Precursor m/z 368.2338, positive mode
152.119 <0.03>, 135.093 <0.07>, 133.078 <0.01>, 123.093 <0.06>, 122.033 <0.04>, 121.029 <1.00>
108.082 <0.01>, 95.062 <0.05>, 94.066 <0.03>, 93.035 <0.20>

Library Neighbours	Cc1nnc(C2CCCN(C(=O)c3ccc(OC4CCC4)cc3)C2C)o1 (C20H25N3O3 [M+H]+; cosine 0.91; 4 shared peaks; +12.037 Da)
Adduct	[M+H]+
Neutral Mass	367.2260
Candidate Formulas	C22H29N3O2 (+1.5 ppm), C19H30FN3O3 (-1.6 ppm), C14H33N5O4S (+3.3 ppm), C16H34ClN3O4 (+7.5 ppm), C15H34N3O5P (+7.9 ppm); 33 CHNOPSFCl formulas within 10 ppm
Formula	C22H29N3O2
Groups	amide, benzene ring, pyrrolidine, pyrazole
Smiles	Cn1cc(C2CCN(C(=O)c3ccc(OCC4CCCCC4)cc3)C2)cn1
Instrument	Bruker timsTOF Pro 2
Collision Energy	60 eV
Ccs	205.8
